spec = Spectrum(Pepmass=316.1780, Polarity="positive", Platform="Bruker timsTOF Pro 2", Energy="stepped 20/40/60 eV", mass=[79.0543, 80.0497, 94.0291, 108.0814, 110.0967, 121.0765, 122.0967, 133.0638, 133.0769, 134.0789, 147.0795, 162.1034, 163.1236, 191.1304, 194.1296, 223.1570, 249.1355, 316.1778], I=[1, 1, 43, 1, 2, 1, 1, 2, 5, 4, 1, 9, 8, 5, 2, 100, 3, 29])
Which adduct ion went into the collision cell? [M+H]+. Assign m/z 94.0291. C5H4NO+. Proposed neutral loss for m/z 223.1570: C5H3NO. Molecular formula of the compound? C16H21N5O2. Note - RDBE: 9. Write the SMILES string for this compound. COCc1n[nH]c(C2CN(C(=O)c3cc[nH]c3)CC2C2CC2)n1.
